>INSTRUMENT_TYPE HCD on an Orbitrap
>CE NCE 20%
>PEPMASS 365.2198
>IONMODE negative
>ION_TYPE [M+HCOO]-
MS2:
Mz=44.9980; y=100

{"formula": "C17H28N4O2", "groups": "amide; alcohol", "smiles": "CC(O)c1cn(C2CN(C(=O)CCCC3CCCCC3)C2)nn1"}
